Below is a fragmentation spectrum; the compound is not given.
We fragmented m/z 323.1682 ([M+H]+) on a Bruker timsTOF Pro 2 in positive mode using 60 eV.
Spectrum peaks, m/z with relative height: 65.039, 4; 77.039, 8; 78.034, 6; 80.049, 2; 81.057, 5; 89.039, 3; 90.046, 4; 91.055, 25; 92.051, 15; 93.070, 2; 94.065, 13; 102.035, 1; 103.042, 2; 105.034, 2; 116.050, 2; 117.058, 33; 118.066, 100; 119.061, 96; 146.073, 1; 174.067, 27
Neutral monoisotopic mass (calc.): 322.1605. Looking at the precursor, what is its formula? C16H21F2N4O+. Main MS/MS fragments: 174.067 C9H8N3O+, 94.065 C6H8N+, 91.055 C7H7+. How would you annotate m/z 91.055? C7H7+. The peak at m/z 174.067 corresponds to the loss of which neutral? C7H13F2N. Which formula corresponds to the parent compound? C16H20F2N4O. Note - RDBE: 8. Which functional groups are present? amide, pyrazole. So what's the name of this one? N-[4-(difluoromethyl)cyclohexyl]-5-(1-methyl-1H-pyrrol-3-yl)-1H-pyrazole-3-carboxamide. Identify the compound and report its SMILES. Cn1ccc(-c2cc(C(=O)NC3CCC(C(F)F)CC3)n[nH]2)c1.
